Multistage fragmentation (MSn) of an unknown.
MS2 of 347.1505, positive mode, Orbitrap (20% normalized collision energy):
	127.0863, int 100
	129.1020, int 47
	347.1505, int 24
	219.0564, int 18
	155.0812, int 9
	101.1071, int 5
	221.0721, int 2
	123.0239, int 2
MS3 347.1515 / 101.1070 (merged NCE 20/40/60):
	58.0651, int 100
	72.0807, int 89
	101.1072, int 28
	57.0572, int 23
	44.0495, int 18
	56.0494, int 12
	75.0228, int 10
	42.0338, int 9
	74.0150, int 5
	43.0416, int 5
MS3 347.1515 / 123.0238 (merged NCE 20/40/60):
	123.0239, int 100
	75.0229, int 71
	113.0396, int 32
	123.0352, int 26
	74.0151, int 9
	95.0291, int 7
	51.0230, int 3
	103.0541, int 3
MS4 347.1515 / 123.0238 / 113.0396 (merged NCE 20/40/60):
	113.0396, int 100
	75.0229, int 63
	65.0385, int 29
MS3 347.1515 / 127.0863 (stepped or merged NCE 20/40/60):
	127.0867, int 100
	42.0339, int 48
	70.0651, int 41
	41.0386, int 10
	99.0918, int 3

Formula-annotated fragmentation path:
C17H20FN4O3+, minus C12H7FN2O3 gives C5H13N2+
C17H20FN4O3+, minus C11H9FN2O2 gives C6H11N2O+
Q: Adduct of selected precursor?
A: [M+H]+
Q: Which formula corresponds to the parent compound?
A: C17H19FN4O3
Q: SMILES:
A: Cc1c(NC(=O)N2CC(=O)N(C)C(C)C2)noc1-c1ccccc1F
